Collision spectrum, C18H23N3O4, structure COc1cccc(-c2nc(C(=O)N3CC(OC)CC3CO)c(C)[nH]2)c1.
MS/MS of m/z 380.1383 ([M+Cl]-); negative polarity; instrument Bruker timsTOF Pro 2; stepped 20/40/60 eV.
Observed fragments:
above 30% of base peak: m/z 344.1606 [C18H22N3O4-]
5-30%: m/z 172.0645, 187.0883 [C11H11N2O-], 282.1250 [C16H16N3O2-], 312.1340 [C17H18N3O3-]
below 5%: m/z 173.0711 [C10H9N2O-], 200.0596, 231.0782, 266.0925 [C15H12N3O2-], 268.1084 [C15H14N3O2-], 294.1252 [C17H16N3O2-], 297.1111, 298.1190 [C16H16N3O3-], 314.1490 [C17H20N3O3-], 329.1366 [C17H19N3O4-]
Ion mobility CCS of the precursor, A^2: 269.9
